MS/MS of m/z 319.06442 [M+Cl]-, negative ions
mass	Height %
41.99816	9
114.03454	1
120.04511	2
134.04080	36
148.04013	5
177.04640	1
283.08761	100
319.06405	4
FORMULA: C16H13FN2O2
FRAGMENTS: 283.08761 C16H12FN2O2-; 134.04080 C8H5FN-; 41.99816 CNO-
NEUTRAL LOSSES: ClH (hydrogen chloride) to 283.08761
GROUPS: amide; phenol; benzene ring; indole; aryl fluoride
SMILES: O=C(NCc1cccc(O)c1)c1cc2cc(F)ccc2[nH]1
INSTRUMENT: Orbitrap ID-X
COLLISION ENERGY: merged NCE 15/20/60
